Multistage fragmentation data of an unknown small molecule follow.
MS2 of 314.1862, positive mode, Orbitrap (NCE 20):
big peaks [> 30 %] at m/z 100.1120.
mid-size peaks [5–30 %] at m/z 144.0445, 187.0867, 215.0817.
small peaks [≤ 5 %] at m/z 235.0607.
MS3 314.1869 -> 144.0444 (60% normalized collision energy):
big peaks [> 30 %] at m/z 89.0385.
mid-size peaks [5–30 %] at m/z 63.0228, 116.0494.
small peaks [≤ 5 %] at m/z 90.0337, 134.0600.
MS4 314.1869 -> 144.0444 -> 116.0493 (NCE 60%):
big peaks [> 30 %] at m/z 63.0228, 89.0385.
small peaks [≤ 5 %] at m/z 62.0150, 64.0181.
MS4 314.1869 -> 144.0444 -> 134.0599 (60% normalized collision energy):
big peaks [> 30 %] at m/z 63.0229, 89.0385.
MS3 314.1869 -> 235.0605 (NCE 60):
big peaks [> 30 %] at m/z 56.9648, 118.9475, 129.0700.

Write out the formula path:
C18H24N3O2+ -(C9H18N2O)-> C9H6NO+ -(CO)-> C8H6N+
Adduct	[M+H]+
Formula	C18H23N3O2
Name	N-[1-(2-methylpiperidin-1-yl)-1-oxopropan-2-yl]indolizine-2-carboxamide
Smiles	CC(NC(=O)c1cc2ccccn2c1)C(=O)N1CCCCC1C
